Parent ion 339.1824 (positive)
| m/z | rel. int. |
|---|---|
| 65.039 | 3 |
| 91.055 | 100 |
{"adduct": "[M+H]+", "candidate_formulas": "C12H22N10S (+0.5 ppm), C19H22N4O2 (+2.5 ppm), C15H27FO7 (+3.1 ppm), C12H27N4O5P (+9.5 ppm); 38 CHNOPSFCl formulas within 10 ppm", "formula": "C19H22N4O2", "precursor_ion": "C19H23N4O2+", "fragments": "91.055 C7H7+", "diagnostic_ions": "91.055 = benzyl/tropylium", "rdbe": "11", "smiles": "c1ccccc1Cn1cccc(NC(=O)NCC#CCN(C)C)c1=O", "instrument": "Bruker timsTOF Pro 2", "collision_energy": "60 eV", "ccs": "175.9"}
